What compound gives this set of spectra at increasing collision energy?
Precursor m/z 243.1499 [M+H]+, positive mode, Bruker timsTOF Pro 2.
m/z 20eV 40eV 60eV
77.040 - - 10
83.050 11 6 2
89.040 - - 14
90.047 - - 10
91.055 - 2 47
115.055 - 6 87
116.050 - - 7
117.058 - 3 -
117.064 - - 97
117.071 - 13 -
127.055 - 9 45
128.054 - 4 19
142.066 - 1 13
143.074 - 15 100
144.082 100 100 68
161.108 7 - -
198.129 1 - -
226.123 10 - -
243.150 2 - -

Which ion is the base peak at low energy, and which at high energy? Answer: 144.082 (C10H10N+) and 143.074 (C10H9N+), respectively.
Fragments	144.082 C10H10N+, 143.074 C10H9N+, 142.066 C10H8N+, 127.055 C10H7+, 115.055 C9H7+, 83.050 C5H7O+
Formula	C15H18N2O
Smiles	c12ccccc1c(CCNC(=O)C1CC1C)c[nH]2
